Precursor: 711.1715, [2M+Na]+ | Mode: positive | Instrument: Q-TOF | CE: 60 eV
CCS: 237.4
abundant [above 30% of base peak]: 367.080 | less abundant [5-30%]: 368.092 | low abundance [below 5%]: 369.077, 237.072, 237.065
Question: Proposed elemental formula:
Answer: C14H15F3N4OS
Question: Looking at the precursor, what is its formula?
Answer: C28H30F6N8NaO2S2+
